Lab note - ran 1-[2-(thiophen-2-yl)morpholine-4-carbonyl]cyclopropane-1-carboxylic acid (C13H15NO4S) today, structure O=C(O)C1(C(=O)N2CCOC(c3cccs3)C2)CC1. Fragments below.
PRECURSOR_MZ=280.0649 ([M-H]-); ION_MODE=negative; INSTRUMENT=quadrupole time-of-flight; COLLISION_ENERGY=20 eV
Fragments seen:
82.996, 6
85.029, 83
124.077, 10
125.006, 100
151.022, 5
152.071, 48
180.025, 11
236.075, 22
280.065, 8
Ion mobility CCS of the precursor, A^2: 232.6
